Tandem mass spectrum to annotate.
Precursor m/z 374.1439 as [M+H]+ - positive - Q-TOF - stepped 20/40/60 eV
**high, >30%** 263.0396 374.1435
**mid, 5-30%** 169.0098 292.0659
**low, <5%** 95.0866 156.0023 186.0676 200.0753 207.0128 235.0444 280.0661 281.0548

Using [M+H]+, the arithmetic 374.1439 - 1.0073 gives 373.1366 Da for M.
Mass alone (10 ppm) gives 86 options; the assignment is C20H21ClFN3O, error +2.4 ppm, RDBE 11.
Fragment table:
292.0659 C14H12ClFN3O+, loss of C6H10
280.0661 C13H12ClFN3O+, loss of C7H10
263.0396 C13H9ClFN2O+, loss of C7H13N
235.0444 C12H9ClFN2+, loss of C8H13NO
Fragment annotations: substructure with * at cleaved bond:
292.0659 *CN(*)C(=O)c1nn(-c2ccc(Cl)cc2F)c2c1CCC2
280.0661 *N(*)C(=O)c1nn(-c2ccc(Cl)cc2F)c2c1CCC2
263.0396 *C(=O)c1nn(-c2ccc(Cl)cc2F)c2c1CCC2
235.0444 *c1nn(-c2ccc(Cl)cc2F)c2c1CCC2
Note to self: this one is O=C(c1nn(-c2ccc(Cl)cc2F)c2c1CCC2)N1CCCC1C1CC1, C20H21ClFN3O.
